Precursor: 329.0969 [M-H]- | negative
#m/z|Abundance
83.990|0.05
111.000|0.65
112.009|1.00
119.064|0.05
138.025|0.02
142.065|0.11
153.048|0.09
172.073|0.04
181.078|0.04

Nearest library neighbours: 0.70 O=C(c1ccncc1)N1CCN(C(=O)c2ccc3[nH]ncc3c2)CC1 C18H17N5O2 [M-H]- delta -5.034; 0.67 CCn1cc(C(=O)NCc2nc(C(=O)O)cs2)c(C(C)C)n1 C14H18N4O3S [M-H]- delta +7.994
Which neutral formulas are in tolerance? C17H18N2O3S (+1.1 ppm), C9H22N4O5S2 (+3.1 ppm), C12H13F3N6O2 (-3.1 ppm), C10H19FN2O9 (-9.9 ppm); 74 CHNOPSFCl formulas within 10 ppm
Predicted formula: C17H18N2O3S
Fragmentation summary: 153.048 C7H9N2S-, 111.000 C4H3N2S-, 83.990 C3H2NS-
Propose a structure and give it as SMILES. O=C(CCc1ccc(C(=O)O)cc1)NC(c1nccs1)C1CC1
Instrument: Bruker timsTOF Pro 2
Collision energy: 60 eV
Collision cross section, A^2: 177.3
